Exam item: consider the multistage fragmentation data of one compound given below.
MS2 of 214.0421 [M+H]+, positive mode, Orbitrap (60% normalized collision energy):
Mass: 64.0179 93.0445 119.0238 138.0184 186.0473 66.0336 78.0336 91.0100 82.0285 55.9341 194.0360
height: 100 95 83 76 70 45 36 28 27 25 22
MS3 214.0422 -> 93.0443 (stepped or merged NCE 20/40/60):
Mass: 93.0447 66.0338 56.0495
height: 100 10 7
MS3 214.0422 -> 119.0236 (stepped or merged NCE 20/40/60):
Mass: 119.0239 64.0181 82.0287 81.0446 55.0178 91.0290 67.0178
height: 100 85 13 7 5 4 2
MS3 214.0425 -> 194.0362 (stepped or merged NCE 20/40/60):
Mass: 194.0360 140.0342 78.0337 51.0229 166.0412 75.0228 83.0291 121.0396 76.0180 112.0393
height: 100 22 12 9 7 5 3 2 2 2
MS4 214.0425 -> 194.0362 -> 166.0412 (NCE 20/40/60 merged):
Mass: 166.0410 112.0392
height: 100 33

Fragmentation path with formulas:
C8H6F2N3O2+ -(FH)-> C8H5FN3O2+ -(CO)-> C7H5FN3O+
formula: C8H5F2N3O2
smiles: O=C(O)c1ccc2nnc(C(F)F)n2c1
